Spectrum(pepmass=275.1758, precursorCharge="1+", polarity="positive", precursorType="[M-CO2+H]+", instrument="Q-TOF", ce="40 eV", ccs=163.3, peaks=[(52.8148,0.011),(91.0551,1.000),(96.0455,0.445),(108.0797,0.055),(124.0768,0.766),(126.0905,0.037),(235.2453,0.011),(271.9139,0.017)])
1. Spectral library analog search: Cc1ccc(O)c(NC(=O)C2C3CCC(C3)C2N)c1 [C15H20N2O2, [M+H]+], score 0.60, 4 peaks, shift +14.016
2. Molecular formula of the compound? C17H22N2O4
3. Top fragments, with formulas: 124.0768 C7H10NO+, 96.0455 C5H6NO+, 91.0551 C7H7+
4. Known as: 9-{4H,5H,6H-cyclopenta[c]furan-1-carbonyl}-4-hydroxy-2,9-diazaspiro[5.5]undecan-1-one
5. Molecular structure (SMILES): O=C(c1occ2c1CCC2)N1CCC2(CC1)CC(O)CNC2=O
